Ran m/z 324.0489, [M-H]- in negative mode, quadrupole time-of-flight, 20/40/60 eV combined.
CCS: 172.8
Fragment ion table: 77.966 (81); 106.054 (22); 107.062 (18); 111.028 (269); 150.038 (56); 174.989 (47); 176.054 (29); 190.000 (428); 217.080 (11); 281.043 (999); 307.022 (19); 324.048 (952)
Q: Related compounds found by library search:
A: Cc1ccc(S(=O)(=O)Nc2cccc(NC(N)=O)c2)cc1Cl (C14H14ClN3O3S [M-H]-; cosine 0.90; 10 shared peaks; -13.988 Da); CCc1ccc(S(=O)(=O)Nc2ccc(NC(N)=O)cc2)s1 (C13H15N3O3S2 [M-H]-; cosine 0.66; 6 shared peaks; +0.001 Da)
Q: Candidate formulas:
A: C11H15ClF2N3O2P (+1.0 ppm), C11H9F2N7OS (+1.4 ppm), C13H15N3O3S2 (+2.1 ppm), C10H8FN7O5 (-2.8 ppm), C21H8FNO2 (+7.0 ppm); 82 CHNOPSFCl formulas within 10 ppm
Q: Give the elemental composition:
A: C13H15N3O3S2
Q: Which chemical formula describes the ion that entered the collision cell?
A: C13H14N3O3S2-
Q: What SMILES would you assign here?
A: CCc1ccc(S(=O)(=O)Nc2cccc(NC(N)=O)c2)s1
Q: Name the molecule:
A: [3-(5-ethylthiophene-2-sulfonamido)phenyl]urea
